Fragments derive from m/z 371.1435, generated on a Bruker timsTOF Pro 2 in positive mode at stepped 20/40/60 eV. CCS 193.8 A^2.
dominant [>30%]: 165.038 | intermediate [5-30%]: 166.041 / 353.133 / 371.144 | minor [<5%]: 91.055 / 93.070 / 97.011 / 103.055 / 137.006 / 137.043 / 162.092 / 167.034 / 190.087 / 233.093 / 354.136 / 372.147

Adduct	[M+H]+
Formula	C20H22N2O3S
Rdbe	11
Smiles	COc1ccccc1N1CCC(NC(=O)c2cc3c(s2)CCCC3)C1=O
